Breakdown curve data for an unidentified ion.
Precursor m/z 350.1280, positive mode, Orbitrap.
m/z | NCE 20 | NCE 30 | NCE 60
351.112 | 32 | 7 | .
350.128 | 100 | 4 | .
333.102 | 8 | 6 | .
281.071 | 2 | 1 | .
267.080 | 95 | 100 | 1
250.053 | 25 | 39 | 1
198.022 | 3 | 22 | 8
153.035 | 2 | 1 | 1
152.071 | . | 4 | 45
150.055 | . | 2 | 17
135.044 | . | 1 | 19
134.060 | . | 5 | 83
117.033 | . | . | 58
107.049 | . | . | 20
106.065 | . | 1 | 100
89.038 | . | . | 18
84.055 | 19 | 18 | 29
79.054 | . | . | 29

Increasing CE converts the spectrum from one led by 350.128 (C15H20N5O3S+) to one led by 106.065 (C7H8N+).
- Adduct: [M+H]+
- Assign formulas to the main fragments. 267.080 C12H15N2O3S+; 250.053 C12H12NO3S+; 198.022 C8H8NO3S+; 134.060 C8H8NO+; 117.033 C8H5O+; 106.065 C7H8N+; 89.038 C7H5+; 84.055 C3H6N3+
- What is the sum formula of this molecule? C15H19N5O3S
- Structure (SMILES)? Cc1ccc(S(=O)(=O)N2CCCC2c2nncn2C)cc1C(N)=O
- Can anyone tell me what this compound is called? 2-methyl-5-{[2-(4-methyl-4H-1,2,4-triazol-3-yl)pyrrolidin-1-yl]sulfonyl}benzamide
